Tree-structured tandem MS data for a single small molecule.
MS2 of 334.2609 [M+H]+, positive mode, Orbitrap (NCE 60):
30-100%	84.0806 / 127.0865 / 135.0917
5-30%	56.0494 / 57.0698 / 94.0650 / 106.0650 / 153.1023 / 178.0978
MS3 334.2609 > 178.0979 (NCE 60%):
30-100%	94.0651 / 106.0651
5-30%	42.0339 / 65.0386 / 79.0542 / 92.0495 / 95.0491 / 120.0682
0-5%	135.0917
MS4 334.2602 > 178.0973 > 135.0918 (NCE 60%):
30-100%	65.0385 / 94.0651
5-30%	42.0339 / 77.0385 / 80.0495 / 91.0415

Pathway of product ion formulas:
C18H32N5O+ -(C9H20N2)-> C9H12N3O+ -(CHNO)-> C8H11N2+
{"formula": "C18H31N5O", "smiles": "CN(C)c1cccc(CNC(=O)NC2CCN(C(C)(C)C)CC2)n1"}
